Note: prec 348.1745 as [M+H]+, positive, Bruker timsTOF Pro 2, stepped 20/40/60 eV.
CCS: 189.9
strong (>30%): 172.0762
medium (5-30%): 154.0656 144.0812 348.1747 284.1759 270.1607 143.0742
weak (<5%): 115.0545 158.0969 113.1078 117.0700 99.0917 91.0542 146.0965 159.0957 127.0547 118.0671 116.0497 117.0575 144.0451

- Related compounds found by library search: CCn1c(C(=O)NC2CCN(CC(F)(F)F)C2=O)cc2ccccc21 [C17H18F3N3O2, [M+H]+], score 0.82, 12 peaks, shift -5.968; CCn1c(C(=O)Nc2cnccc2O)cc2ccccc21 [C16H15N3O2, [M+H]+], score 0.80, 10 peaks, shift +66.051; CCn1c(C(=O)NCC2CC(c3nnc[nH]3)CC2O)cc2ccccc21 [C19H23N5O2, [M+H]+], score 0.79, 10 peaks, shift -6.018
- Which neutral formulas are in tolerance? C13H28F2NO5P (-0.3 ppm), C26H21N (-0.5 ppm), C18H25N3O2S (+1.4 ppm), C23H22FNO (-3.8 ppm), C17H30ClNO2S (-3.9 ppm); 51 CHNOPSFCl formulas within 10 ppm
- Molecular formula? C18H25N3O2S
- Which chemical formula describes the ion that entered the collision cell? C18H26N3O2S+
- Note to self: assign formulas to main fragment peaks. 172.0762 C11H10NO+, 154.0656 C11H8N+, 144.0812 C10H10N+
- DBE: 8
- Groups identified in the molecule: amide; tertiary amine; benzene ring; indole; piperazine
- What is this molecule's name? 1-ethyl-2-[4-(2-methanesulfinylethyl)piperazine-1-carbonyl]-1H-indole
- Best-matching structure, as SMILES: CCn1c(C(=O)N2CCN(CCS(C)=O)CC2)cc2ccccc21
